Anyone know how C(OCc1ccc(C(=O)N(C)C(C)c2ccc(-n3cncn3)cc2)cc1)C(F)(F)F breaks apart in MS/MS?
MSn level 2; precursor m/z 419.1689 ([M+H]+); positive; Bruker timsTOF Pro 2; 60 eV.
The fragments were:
mzs: [172.088,131.061,145.077,217.049,91.055,187.099,145.064,128.050,104.062,89.039,118.066,201.114,118.053,103.056,189.053,119.055,118.042,117.057,78.046]
intensities: [100,79,35,29,18,13,9,9,8,6,5,5,3,3,3,3,3,2,2]
ion: [null,null,null,null,"C7H7+",null,"C10H9O+","C9H6N+",null,"C7H5+","C8H8N+","C11H13N4+",null,null,"C9H8F3O+",null,null,null,null]
CCS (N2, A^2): 188.4
